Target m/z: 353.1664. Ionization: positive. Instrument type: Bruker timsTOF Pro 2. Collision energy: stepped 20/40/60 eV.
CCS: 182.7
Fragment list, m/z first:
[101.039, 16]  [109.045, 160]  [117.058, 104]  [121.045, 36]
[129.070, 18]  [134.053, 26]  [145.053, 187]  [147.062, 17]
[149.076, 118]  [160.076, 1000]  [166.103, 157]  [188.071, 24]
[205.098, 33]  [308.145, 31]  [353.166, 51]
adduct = [M+H]+
formula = C21H21FN2O2
groups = amide; methoxy; benzene ring; indole; aryl fluoride
smiles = COc1ccc2[nH]cc(CC(=O)NCC3(c4cccc(F)c4)CC3)c2c1
